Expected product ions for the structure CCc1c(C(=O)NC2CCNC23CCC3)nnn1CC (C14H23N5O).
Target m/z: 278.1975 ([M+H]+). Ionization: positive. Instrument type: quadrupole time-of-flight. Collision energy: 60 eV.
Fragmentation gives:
high [above 30% of base peak]: 82.066 84.081 110.097
mid [5-30%]: 77.039 79.055 80.050 81.070 91.055 93.070 94.066 96.045 96.081 108.082
low [below 5%]: 68.050 81.057 95.073
Ion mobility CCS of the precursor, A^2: 168.5
